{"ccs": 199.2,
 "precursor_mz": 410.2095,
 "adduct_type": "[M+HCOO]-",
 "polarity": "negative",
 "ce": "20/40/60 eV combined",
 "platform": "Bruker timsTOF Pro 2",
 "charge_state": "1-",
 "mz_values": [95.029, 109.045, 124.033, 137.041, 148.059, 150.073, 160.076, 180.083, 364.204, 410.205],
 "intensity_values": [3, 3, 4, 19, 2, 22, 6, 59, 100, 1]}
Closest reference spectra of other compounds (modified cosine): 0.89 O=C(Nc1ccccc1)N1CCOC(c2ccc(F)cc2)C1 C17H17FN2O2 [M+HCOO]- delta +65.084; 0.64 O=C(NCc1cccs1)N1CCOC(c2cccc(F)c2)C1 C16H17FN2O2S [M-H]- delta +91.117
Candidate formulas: C19H28FN3O3 (-0.5 ppm), C14H32ClN7S (-4.2 ppm), C17H25F2N7 (-7.3 ppm), C16H32ClN3O4 (+8.7 ppm); 33 CHNOPSFCl formulas within 10 ppm
Proposed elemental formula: C19H28FN3O3
Canonical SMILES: CN(C)C1(CNC(=O)N2CCOC(c3cccc(F)c3)C2)CCOCC1
